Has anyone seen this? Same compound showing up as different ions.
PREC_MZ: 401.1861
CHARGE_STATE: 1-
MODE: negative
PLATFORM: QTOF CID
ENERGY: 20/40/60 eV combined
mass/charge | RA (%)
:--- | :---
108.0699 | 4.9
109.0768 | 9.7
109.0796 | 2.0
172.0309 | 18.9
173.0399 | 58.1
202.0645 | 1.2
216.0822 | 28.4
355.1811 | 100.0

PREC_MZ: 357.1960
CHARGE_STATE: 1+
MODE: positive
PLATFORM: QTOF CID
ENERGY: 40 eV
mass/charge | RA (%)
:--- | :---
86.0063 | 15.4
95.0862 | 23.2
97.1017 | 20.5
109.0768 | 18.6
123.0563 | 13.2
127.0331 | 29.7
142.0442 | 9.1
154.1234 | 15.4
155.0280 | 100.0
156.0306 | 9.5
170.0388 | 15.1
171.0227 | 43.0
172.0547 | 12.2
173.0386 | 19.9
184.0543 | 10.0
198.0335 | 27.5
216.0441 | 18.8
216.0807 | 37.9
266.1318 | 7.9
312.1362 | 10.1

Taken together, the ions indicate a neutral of 356.1879 from 401.1861 as [M+HCOO]-, 356.1887 from 357.1960 as [M+H]+.
Q: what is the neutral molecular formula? C16H28N4O3S. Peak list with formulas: from the [M+HCOO]- precursor, 355.1811 C16H27N4O3S-, 109.0768 C6H9N2-, 108.0699 C6H8N2-. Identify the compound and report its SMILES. Cc1nn(CC(=O)NCC2CCCCC2)c(C)c1S(=O)(=O)N(C)C.
